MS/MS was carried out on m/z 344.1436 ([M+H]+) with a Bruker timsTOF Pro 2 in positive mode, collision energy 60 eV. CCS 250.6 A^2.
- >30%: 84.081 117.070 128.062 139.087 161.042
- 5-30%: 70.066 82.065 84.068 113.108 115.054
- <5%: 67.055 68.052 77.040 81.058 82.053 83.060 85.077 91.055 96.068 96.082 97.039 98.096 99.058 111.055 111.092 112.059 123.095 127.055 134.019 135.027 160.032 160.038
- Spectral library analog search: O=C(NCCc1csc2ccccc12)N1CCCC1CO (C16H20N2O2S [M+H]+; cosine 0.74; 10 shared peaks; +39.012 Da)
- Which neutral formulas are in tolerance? C10H23ClFN7OS (+1.7 ppm), C18H21N3O2S (+2.6 ppm), C13H27FNO4PS (-5.6 ppm), C11H24ClFN5O2P (+6.7 ppm); 60 CHNOPSFCl formulas within 10 ppm
- Neutral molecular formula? C18H21N3O2S
- Precursor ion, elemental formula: C18H22N3O2S+
- Which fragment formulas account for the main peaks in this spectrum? 161.042 C10H9S+, 139.087 C7H11N2O+, 113.108 C6H13N2+, 84.081 C5H10N+, 84.068 C4H8N2+
- Structure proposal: O=C(NCCc1csc2ccccc12)N1CCN(C2CC2)C(=O)C1
